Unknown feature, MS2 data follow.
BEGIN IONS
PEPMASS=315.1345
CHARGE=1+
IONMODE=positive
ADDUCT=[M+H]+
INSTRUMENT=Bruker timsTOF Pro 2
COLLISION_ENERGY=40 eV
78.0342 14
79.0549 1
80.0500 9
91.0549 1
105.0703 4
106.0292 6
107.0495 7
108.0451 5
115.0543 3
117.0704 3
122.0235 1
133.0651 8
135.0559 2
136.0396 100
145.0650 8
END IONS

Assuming [M+H]+, what neutral mass results? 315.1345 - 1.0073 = 314.1272 Da.
Entry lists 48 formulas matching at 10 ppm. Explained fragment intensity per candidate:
C10H18N8O2S -0.4 ppm, 100%
C17H18N2O4 +1.8 ppm, 100%
C14H19FN2O5 -1.8 ppm, 100%
C12H19ClN6O2 +4.5 ppm, 100%
Candidate C17H18N2O4 preferred (+1.8 ppm, RDBE 10); candidates such as C10H18N8O2S achieve the same coverage only with more heteroatom kinds.
Which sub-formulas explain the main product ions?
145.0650 C10H9O+, loss of C7H10N2O3
136.0396 C7H6NO2+, loss of C10H13NO2
133.0651 C9H9O+, loss of C8H10N2O3
107.0495 C7H7O+, loss of C10H12N2O3
106.0292 C6H4NO+, loss of C11H15NO3
80.0500 C5H6N+, loss of C12H13NO4
78.0342 C5H4N+, loss of C12H15NO4
Match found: C17H18N2O4 / COc1ncccc1C(=O)NC1(CO)COc2ccccc2C1
